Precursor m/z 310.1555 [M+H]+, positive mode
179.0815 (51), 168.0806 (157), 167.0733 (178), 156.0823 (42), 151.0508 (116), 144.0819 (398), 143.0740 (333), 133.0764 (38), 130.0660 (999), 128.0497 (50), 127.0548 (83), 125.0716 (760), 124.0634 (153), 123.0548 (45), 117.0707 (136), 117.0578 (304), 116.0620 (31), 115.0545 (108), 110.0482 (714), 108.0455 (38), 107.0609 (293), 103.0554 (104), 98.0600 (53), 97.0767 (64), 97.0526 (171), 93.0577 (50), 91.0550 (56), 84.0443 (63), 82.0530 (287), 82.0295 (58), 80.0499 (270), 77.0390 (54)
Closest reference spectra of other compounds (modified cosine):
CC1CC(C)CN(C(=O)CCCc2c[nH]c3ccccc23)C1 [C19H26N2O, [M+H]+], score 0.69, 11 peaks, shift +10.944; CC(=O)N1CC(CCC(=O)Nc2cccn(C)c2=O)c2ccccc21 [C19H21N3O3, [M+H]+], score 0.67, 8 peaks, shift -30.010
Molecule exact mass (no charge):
309.1477
Formula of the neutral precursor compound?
C18H19N3O2
Label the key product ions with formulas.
144.0819 C10H10N+; 143.0740 C10H9N+; 130.0660 C9H8N+; 125.0716 C6H9N2O+; 117.0578 C8H7N+; 110.0482 C5H6N2O+; 107.0609 C6H7N2+; 82.0530 C4H6N2+
Any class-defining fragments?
130.0660 = indolylmethyl (quinolinium)
Predicted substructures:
amide, benzene ring, pyridine, indole
Candidate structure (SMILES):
Cn1cc(NC(=O)CCCc2c[nH]c3ccccc23)ccc1=O
MS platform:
Bruker timsTOF Pro 2
Energy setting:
60 eV
Collision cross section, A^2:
170.2
